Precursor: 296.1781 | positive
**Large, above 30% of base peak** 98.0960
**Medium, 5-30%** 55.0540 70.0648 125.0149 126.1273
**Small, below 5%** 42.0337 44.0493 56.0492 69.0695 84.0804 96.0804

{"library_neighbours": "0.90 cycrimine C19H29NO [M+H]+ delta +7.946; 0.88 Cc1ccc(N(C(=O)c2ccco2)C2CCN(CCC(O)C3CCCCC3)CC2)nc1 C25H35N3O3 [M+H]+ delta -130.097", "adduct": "[M+H]+", "neutral_mass": "295.1703", "formula": "C17H26ClNO", "precursor_ion": "C17H27ClNO+", "class": "Halobenzenes", "name": "Pitolisant", "smiles": "C(CCN1CCCCC1)OCCCc1ccc(Cl)cc1", "instrument": "Orbitrap ID-X", "collision_energy": "60% (normalized)"}
